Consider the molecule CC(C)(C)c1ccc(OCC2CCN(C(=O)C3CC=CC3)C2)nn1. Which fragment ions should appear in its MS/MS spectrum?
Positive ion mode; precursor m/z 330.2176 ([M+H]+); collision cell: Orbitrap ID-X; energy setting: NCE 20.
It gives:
<peaks>
84.0806,100 = C5H10N+
330.2171,96 = C19H28N3O2+
178.1224,75 = C11H16NO+
236.1755,39 = C13H22N3O+
218.1652,5 = C13H20N3+
153.1020,4 = C8H13N2O+
110.0600,2 = C6H8NO+
</peaks>
